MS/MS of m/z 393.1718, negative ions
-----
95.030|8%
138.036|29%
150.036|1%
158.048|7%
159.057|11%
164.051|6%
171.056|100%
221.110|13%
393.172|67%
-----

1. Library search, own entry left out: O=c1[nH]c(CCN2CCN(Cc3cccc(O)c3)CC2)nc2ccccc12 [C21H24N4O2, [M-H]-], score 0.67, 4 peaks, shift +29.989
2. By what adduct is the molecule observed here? [M-H]-
3. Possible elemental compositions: C22H28F2O2S (+3.2 ppm), C22H23FN4O2 (-3.6 ppm), C17H23FN6O4 (+6.6 ppm), C14H27ClF4N4O2 (+8.1 ppm), C13H27F4N4O3P (+8.6 ppm); 102 CHNOPSFCl formulas within 10 ppm
4. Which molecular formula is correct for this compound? C22H23FN4O2
5. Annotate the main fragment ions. 221.110 C12H14FN2O-; 171.056 C10H7N2O-; 138.036 C7H5FNO-
6. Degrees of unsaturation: 13
7. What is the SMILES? O=C(c1ccc(F)cc1)N1CCCN(CCc2nc3ccccc3c(=O)[nH]2)CC1
8. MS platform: Bruker timsTOF Pro 2
9. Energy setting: 40 eV
10. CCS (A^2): 202.3
